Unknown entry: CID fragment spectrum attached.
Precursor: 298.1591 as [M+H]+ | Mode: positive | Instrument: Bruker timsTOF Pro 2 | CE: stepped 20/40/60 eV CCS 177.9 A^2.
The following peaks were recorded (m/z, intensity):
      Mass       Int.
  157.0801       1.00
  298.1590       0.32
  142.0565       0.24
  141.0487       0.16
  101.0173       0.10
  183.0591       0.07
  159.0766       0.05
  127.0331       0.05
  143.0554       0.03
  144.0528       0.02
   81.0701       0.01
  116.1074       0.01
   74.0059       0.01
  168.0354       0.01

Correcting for [M+H]+, the parent compound comes out at 298.1591 - 1.0073 = 297.1518 Da.
formula_candidates=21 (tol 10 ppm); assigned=C14H23N3O2S; error=+2.4 ppm; rdbe=5
Main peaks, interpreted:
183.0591 C8H11N2OS+, loss of C6H13NO
157.0801 C7H13N2S+, loss of C7H11NO2
142.0565 C6H10N2S+, loss of C8H14NO2
141.0487 C6H9N2S+, loss of C8H15NO2
101.0173 C3H5N2S+, loss of C11H19NO2
The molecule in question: 1-(5-tert-butyl-1,3-thiazol-2-yl)-3-(3-hydroxy-2,2-dimethylcyclobutyl)urea (C14H23N3O2S), SMILES CC(C)(C)c1cnc(NC(=O)NC2CC(O)C2(C)C)s1.
